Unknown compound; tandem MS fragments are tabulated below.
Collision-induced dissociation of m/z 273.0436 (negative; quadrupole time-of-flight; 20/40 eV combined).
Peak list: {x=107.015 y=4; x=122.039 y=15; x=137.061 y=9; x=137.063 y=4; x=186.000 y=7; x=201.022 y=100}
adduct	[M-H]-
neutral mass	274.0511
precursor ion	C11H13O6S-
fragments	201.022 C8H9O4S-, 137.061 C8H9O2-, 122.039 C7H6O2-
formula	C11H14O6S
rdbe	5
groups	carboxylic acid; methoxy; benzene ring
smiles	COc1ccc(S(=O)(=O)CCC(=O)O)cc1OC
